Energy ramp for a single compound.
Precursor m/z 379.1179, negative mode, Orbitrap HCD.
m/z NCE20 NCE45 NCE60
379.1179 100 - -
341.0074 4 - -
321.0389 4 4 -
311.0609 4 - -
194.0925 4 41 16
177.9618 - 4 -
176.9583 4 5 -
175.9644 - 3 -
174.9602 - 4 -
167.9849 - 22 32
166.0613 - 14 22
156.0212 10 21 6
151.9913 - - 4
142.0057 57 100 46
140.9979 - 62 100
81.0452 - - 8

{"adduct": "[M-H]-", "fragments": "194.0925 C9H12N3O2-", "formula": "C17H21ClN4O4", "smiles": "COc1ccc(Cl)cc1NC(=O)CN1CCC2(CC1)NC(=O)N(C)C2=O"}
